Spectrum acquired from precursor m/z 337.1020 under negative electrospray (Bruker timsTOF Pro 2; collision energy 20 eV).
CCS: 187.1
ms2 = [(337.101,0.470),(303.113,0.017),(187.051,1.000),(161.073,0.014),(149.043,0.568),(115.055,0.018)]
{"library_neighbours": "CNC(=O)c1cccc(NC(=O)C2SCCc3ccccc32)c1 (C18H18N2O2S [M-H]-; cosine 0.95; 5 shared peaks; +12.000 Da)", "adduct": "[M-H]-", "formula": "C19H18N2O2S", "smiles": "O=C1NCCc2ccc(NC(=O)C3SCCc4ccccc43)cc21"}
